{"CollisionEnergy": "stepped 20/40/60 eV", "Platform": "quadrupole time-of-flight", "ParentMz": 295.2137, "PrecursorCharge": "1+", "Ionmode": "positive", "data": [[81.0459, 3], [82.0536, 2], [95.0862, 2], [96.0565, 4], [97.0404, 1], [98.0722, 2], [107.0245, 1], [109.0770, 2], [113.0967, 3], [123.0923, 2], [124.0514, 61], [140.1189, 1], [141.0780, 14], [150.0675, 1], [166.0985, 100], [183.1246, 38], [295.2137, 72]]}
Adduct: [M+H]+
Neutral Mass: 294.2056
Formula: C15H26N4O2
Fragments: 183.1246 C8H15N4O+, 166.0985 C8H12N3O+, 141.0780 C5H9N4O+, 124.0514 C5H6N3O+, 96.0565 C4H6N3+, 81.0459 C4H5N2+
Rdbe: 5
Smiles: C1CC(CC)(NC(=O)Nc2cn(C)nc2C(C)C)CCO1
